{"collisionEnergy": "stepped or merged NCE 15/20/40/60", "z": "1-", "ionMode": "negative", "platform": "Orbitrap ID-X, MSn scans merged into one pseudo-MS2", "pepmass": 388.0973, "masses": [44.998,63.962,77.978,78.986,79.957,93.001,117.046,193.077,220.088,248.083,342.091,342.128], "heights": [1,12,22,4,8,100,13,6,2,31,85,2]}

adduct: [M+HCOO]-
candidate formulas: C17H17N3O3S (+0.1 ppm), C12H20F3N3OS2 (-2.6 ppm), C14H24ClF2NS2 (-4.6 ppm); 38 CHNOPSFCl formulas within 5 ppm
formula: C17H17N3O3S
smiles: CS(=O)(=O)CC(=O)NCc1ccc(-n2cnc3ccccc32)cc1
